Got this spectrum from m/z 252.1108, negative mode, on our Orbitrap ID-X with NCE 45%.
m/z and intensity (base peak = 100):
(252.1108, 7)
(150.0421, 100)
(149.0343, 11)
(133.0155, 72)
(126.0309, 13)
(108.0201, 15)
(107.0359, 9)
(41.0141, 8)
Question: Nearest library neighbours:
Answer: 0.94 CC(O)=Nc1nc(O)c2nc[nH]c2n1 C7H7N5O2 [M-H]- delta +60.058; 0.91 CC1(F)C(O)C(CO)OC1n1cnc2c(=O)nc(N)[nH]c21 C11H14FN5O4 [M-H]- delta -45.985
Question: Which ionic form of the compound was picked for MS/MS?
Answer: [M-H]-
Question: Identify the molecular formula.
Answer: C10H15N5O3
Question: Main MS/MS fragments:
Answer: 150.0421 C5H4N5O-; 149.0343 C5H3N5O-; 133.0155 C5HN4O-; 107.0359 C4H3N4-
Question: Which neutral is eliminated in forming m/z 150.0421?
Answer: C5H10O2
Question: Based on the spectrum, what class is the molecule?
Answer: Organoheterocyclic compounds / Imidazopyrimidines
Question: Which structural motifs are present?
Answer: alcohol, imidazole, pyrimidine
Question: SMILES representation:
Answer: Nc1nc(=O)c2ncn(CC(CO)CCO)c2[nH]1
Question: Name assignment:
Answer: Omaciclovir
